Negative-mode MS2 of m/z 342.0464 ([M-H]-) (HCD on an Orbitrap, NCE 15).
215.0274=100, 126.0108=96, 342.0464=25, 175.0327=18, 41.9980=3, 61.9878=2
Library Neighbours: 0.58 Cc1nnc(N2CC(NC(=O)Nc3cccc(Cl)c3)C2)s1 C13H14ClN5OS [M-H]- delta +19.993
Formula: C17H14ClN3OS
Smiles: O=C(NCc1ccnc(-c2cccs2)c1)Nc1ccccc1Cl
